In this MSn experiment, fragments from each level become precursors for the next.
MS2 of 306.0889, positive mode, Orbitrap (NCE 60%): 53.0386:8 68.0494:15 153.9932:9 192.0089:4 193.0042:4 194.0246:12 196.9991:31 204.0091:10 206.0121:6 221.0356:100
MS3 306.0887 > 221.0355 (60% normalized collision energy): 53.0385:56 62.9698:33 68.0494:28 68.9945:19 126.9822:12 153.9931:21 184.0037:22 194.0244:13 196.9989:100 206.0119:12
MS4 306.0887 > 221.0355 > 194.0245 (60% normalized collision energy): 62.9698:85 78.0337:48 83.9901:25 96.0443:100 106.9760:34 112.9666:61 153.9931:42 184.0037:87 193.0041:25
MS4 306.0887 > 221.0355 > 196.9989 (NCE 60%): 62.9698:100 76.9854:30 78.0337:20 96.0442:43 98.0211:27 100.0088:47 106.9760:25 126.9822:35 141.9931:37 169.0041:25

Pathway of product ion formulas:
C12H15F3N3OS+ -(C4H7NO)-> C8H8F3N2S+ -(CHN)-> C7H7F3NS+
C12H15F3N3OS+ -(C4H7NO)-> C8H8F3N2S+ -(FH5)-> C8H3F2N2S+
ADDUCT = [M+H]+
FORMULA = C12H14F3N3OS
SMILES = O=C(NC1CC1)C1CCCN1c1ncc(C(F)(F)F)s1
